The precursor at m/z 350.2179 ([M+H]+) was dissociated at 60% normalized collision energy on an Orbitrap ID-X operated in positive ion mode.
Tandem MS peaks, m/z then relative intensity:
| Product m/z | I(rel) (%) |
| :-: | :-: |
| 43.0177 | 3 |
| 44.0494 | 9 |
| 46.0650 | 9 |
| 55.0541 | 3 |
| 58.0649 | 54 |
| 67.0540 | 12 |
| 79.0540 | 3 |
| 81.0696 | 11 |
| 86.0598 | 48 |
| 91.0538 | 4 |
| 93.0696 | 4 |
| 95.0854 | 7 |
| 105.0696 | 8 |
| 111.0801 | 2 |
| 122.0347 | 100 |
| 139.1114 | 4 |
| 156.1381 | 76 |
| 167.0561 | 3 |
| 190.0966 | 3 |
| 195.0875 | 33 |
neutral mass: 349.2114
formula: C17H27N5O3
groups: amide, urea, piperidine, pyrazole
smiles: CN(C)C(=O)Cn1ccc(NC(=O)N2CCC3(CCOCC3)CC2)n1
